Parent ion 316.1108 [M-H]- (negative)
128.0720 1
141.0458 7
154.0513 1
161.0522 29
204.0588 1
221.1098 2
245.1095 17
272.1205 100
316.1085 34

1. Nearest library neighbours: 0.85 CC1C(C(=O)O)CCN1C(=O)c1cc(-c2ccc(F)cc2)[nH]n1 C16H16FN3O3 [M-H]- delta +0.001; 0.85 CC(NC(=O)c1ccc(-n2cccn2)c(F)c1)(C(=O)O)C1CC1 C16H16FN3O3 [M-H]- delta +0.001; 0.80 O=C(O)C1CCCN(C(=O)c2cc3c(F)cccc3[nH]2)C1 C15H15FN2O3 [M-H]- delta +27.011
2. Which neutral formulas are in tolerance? C16H16FN3O3 (+1.6 ppm), C12H20F4NO2P (+4.1 ppm), C19H15N3O2 (+5.2 ppm); 50 CHNOPSFCl formulas within 10 ppm
3. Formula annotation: C16H16FN3O3
4. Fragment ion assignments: 272.1205 C15H15FN3O-, 161.0522 C9H6FN2-, 141.0458 C9H5N2-
5. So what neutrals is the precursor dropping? CO2 (carbon dioxide) to 272.1205
6. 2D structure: O=C(O)CC1CCCN1C(=O)c1cnn(-c2ccccc2F)c1
7. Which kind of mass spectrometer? Bruker timsTOF Pro 2
8. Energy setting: 20 eV
9. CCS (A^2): 174.7
